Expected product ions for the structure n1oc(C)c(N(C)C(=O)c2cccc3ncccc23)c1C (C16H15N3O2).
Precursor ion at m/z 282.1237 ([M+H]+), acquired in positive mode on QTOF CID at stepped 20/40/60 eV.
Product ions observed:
m/z | intensité | attribution
198.080 | 1000 | 
282.124 | 715 | C16H16N3O2+
183.056 | 558 | C11H7N2O+
129.058 | 545 | C9H7N+
155.061 | 477 | C10H7N2+
169.077 | 173 | C11H9N2+
143.073 | 103 | 
128.050 | 84 | C9H6N+
